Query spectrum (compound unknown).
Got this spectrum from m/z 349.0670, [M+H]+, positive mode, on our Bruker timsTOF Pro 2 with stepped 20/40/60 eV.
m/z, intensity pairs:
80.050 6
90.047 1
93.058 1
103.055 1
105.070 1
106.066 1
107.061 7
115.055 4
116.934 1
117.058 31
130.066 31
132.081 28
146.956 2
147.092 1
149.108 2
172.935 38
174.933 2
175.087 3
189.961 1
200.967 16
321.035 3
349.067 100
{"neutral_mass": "348.0586", "precursor_ion": "C15H18BrN4O+", "formula": "C15H17BrN4O", "rdbe": "9", "groups": "amide, pyridine, pyrazole, aryl bromide", "smiles": "CCn1ncc(Br)c1C(=O)NC(c1cccnc1)C1CC1"}
